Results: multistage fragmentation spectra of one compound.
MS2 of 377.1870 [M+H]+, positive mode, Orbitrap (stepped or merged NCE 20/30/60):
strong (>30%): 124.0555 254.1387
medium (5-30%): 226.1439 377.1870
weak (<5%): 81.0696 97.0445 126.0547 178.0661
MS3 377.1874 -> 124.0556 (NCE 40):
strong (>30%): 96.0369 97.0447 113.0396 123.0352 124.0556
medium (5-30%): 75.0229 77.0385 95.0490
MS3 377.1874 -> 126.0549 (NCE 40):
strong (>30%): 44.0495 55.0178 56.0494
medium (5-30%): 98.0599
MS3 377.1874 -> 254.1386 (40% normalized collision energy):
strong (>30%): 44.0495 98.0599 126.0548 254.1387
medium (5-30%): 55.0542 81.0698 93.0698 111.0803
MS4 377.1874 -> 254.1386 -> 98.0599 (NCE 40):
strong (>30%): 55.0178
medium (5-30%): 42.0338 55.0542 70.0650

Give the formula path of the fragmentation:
C20H26FN2O4+ -(C13H19NO4)-> C7H7FN+
C20H26FN2O4+ -(C14H18FNO2)-> C6H8NO2+
C20H26FN2O4+ -(C7H6FN)-> C13H20NO4+ -(C8H12O3)-> C5H8NO+
formula	C20H25FN2O4
smiles	O=C(C1CC(=O)N(c2ccc(F)cc2)C1)N1CCOCC2(CCOCC2)C1
name	4-{3,8-dioxa-11-azaspiro[5.6]dodecane-11-carbonyl}-1-(4-fluorophenyl)pyrrolidin-2-one
